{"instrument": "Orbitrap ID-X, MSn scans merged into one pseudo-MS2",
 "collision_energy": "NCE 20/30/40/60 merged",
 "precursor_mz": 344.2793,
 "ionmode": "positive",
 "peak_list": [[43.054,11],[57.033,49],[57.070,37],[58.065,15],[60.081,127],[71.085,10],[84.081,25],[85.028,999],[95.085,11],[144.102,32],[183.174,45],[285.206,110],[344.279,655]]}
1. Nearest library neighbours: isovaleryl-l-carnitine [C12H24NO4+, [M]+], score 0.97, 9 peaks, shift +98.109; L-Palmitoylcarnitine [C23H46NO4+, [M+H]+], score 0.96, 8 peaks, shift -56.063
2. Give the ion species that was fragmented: [M]+
3. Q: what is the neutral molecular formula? C19H38NO4+
4. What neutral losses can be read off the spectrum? C3H9N (trimethylamine) to 285.206
5. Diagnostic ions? 85.028 = acylcarnitine marker, 60.081 = protonated trimethylamine, 57.070 = butyl cation
6. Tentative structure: CCCCCCCCCCCC(=O)OC(CC(=O)O)C[N+](C)(C)C
7. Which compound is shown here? Lauroylcarnitine
